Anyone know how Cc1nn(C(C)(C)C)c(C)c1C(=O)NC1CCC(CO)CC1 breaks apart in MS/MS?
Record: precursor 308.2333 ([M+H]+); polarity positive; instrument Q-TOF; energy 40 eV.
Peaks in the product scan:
(123.056,100);(252.171,95);(97.076,85);(140.082,41);(95.086,26);(67.055,3);(112.112,3);(93.070,2)
CCS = 187.9
